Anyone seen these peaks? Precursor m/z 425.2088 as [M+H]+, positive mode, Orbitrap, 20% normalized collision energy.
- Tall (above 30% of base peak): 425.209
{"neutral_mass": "424.2012", "candidate_formulas": "C27H27F3O (+0.3 ppm), C25H24N6O (+0.9 ppm), C17H33F5N2S2 (+2.3 ppm), C15H30F2N8S2 (+2.9 ppm), C23H29N4O2P (-3.0 ppm); 65 CHNOPSFCl formulas within 5 ppm", "formula": "C25H24N6O", "precursor_ion": "C25H25N6O+"}
